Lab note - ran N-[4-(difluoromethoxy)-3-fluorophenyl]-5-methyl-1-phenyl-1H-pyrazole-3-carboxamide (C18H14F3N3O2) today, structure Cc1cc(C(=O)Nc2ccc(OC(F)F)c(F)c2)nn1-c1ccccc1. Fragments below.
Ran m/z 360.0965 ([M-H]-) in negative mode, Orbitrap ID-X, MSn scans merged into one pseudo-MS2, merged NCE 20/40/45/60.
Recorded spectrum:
| m/z | rel. int. | ion |
|---|---|---|
| 40.0191 | 3 |  |
| 64.0191 | 15 | C4H2N- |
| 65.0145 | 5 |  |
| 92.0506 | 99 | C6H6N- |
| 116.0506 | 10 |  |
| 157.0771 | 100 | C10H9N2- |
| 360.0968 | 38 | C18H13F3N3O2- |
